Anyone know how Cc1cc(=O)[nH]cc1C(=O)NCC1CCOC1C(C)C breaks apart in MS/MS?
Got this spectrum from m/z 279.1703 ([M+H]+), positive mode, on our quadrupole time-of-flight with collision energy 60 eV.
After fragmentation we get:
80.050 (67.0) 81.034 (11.0) 91.042 (15.7) 92.050 (14.5) 95.037 (20.0) 108.045 (80.8) 118.029 (11.1) 136.040 (100.0)
Collision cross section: 171.6
